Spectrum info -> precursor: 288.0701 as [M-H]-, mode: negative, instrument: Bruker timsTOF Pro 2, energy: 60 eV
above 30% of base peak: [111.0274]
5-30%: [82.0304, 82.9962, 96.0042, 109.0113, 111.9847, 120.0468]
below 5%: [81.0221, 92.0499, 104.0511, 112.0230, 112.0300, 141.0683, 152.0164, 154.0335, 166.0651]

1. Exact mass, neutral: 289.0773
2. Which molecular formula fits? C15H15NO3S
3. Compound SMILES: O=C(CCc1cccs1)NCc1ccc(C(=O)O)cc1
